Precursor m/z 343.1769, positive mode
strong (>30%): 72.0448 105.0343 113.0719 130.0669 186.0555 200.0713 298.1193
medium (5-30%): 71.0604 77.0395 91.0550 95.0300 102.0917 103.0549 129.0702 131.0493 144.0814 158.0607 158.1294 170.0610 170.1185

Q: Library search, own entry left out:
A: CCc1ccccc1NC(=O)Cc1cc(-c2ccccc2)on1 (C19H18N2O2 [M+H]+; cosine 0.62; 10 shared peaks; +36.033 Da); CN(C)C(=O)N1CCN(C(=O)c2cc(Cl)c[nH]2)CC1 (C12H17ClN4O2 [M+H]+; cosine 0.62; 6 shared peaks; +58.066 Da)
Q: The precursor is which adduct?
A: [M+H]+
Q: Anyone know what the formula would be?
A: C18H22N4O3
Q: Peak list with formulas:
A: 298.1193 C16H16N3O3+; 200.0713 C12H10NO2+; 186.0555 C11H8NO2+; 158.1294 C7H16N3O+; 158.0607 C10H8NO+; 130.0669 C9H8N+; 113.0719 C5H9N2O+; 72.0448 C3H6NO+
Q: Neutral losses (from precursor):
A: C2H7N (dimethylamine or ethylamine) to 298.1193
Q: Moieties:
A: amide, urea, benzene ring, piperazine
Q: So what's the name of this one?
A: N,N-dimethyl-4-[2-(5-phenyl-1,2-oxazol-3-yl)acetyl]piperazine-1-carboxamide
Q: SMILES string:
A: c1(-c2ccccc2)cc(CC(=O)N2CCN(C(=O)N(C)C)CC2)no1
Q: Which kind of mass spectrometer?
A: Bruker timsTOF Pro 2
Q: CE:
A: 40 eV
Q: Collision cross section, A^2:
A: 179.5
